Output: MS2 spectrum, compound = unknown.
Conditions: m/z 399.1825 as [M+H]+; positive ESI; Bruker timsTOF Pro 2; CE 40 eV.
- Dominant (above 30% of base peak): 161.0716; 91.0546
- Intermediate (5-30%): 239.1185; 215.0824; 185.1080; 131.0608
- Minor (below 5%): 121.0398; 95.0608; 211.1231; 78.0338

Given [M+H]+, one obtains M = 399.1825 - 1.0073 = 398.1752 Da.
Q: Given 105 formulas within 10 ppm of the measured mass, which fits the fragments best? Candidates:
C21H23FN4O3 -0.5 ppm, 100%
C22H27N2O3P -1.8 ppm, 100%
C23H27ClN2O2 -2.2 ppm, 100%
C24H22N4O2 +2.4 ppm, 100%
C14H20F2N10O2 +3.4 ppm, 100%
Parsimony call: C24H22N4O2 (+2.4 ppm, RDBE 16) beats C21H23FN4O3, which covers the fragments equally but needs more heteroatom kinds.
Fragment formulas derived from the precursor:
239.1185 C15H15N2O+, loss of C9H8N2O
215.0824 C12H11N2O2+, loss of C12H12N2
185.1080 C12H13N2+, loss of C12H10N2O2
161.0716 C9H9N2O+, loss of C15H14N2O
91.0546 C7H7+, loss of C17H16N4O2; benzyl/tropylium
Here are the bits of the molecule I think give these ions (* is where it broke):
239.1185 *CCC(=O)N(Cc1ccccc1)c1ccccn1
215.0824 *C(=O)CCn1cnc2c(C)cccc2c1=O
185.1080 *N(Cc1ccccc1)c1ccccn1
161.0716 *n1cnc2c(C)cccc2c1=O
Here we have N-benzyl-3-(8-methyl-4-oxo-3,4-dihydroquinazolin-3-yl)-N-(pyridin-2-yl)propanamide, C24H22N4O2, whose SMILES is c1ccc(CN(C(=O)CCn2cnc3c(C)cccc3c2=O)c2ccccn2)cc1.
